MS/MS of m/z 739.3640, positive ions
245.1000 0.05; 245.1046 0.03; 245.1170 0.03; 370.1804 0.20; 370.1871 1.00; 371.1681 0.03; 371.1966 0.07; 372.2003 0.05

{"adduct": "[2M+H]+", "formula": "C19H23N5O3", "precursor_ion": "C38H47N10O6+", "groups": "nitrile, urea, piperazine, furan", "smiles": "C1CN(C(=O)NC2CCCC2C)CCN1c1oc(-c2ccco2)nc1C#N", "instrument": "Bruker timsTOF Pro 2", "collision_energy": "20 eV", "ccs": "266.6"}
